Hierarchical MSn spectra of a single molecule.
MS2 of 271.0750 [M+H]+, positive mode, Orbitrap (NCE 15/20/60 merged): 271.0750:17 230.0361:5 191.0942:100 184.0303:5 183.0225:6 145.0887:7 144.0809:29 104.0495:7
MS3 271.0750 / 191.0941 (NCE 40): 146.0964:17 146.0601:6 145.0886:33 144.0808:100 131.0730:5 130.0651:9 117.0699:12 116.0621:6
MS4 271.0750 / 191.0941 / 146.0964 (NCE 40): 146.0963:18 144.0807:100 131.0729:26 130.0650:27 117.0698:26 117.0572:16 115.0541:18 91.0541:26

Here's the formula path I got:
C11H15N2O4S+, minus H2NO2S gives C11H13NO2+, minus CHO2 gives C10H12N+
Q: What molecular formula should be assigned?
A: C11H14N2O4S
Q: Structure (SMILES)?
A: CN(CC=C)c1ccc(S(N)(=O)=O)cc1C(=O)O
